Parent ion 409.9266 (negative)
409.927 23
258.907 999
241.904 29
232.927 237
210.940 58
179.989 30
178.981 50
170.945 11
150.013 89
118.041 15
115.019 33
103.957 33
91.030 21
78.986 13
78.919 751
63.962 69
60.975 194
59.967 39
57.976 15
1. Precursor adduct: [M-H]-
2. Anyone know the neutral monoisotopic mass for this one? 410.9347
3. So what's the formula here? C14H10BrN3O3S2
4. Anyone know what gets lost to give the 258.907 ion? C6H5N3S
5. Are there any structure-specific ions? 78.919 = bromide
6. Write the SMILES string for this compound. c1ccc2nsnc2c1NC(=O)CS(=O)(=O)c1ccc(Br)cc1
7. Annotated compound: N-(2,1,3-benzothiadiazol-4-yl)-2-[(4-bromophenyl)sulfonyl]acetamide
8. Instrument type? Orbitrap ID-X, MSn scans merged into one pseudo-MS2
9. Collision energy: NCE 20/30/40/60 merged
